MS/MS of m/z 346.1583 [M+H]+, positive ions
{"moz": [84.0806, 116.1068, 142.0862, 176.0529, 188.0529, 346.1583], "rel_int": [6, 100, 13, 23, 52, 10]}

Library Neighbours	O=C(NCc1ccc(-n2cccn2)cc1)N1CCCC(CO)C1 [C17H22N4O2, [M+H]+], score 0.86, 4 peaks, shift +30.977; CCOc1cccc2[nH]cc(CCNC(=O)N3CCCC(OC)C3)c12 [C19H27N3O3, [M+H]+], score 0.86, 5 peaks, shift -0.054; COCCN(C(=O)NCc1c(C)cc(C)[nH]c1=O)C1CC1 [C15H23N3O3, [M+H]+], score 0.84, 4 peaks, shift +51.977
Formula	C18H23N3O2S
Fragments	188.0529 C11H10NS+, 176.0529 C10H10NS+, 142.0862 C7H12NO2+, 116.1068 C6H14NO+, 84.0806 C5H10N+
Smiles	COCC1CCN(C(=O)NCc2ccc(-c3csc(C)n3)cc2)C1
Instrument	Orbitrap ID-X
Collision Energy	20% (normalized)
